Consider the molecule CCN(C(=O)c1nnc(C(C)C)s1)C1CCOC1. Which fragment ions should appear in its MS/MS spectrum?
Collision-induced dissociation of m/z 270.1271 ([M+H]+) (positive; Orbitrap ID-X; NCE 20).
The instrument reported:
71.049   6
74.060   3
98.096   8
129.048   8
142.086   13
200.085   12
213.069   3
270.127   100
